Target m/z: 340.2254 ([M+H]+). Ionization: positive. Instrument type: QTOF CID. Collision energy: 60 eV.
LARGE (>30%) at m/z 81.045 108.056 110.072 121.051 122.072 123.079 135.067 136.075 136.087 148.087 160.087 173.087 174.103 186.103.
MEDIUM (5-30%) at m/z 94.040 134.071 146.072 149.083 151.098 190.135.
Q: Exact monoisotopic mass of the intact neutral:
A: 339.2171
Q: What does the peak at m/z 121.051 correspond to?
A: C5H5N4+
Q: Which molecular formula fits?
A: C18H25N7
Q: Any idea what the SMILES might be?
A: CCNc1nccnc1N1CC(c2nc(C3CC3)n[nH]2)C(C2CC2)C1
